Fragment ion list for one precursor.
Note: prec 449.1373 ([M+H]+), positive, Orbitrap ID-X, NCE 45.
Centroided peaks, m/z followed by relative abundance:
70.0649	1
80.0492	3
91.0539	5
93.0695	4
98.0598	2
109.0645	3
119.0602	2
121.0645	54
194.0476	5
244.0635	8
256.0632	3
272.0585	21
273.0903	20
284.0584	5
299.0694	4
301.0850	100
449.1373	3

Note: [M+H]+ assumed; M = 449.1373 - 1.0073 = 448.1300 Da.
At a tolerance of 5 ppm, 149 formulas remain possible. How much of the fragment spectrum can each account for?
C23H21N4O4P 0.0 ppm, 100%
C24H21ClN4O3 -0.4 ppm, 100%
C21H24N2O7S -0.9 ppm, 100%
The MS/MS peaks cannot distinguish C24H21ClN4O3 from C23H21N4O4P. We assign C24H21ClN4O3 (-0.4 ppm error, RDBE 16).
What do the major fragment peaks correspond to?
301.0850 C15H14ClN4O+, loss of C9H8O2
284.0584 C15H11ClN3O+, loss of C9H11NO2
273.0903 C14H14ClN4+, loss of C10H8O3
272.0585 C14H11ClN3O+, loss of C10H11NO2
244.0635 C13H11ClN3+, loss of C11H11NO3
121.0645 C8H9O+, loss of C16H13ClN4O2
91.0539 C7H7+, loss of C17H15ClN4O3; benzyl/tropylium
Parts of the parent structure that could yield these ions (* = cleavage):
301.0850 *N1CCc2c(nc3cc(-c4ccccc4Cl)[nH]n3c2=O)C1
284.0584 *CCc1c(C*)nc2cc(-c3ccccc3Cl)[nH]n2c1=O
121.0645 *Cc1ccccc1OC
91.0539 *Cc1ccccc1*
Conclusion: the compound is COc1ccccc1CC(=O)N1CCc2c(nc3cc(-c4ccccc4Cl)[nH]n3c2=O)C1, formula C24H21ClN4O3.
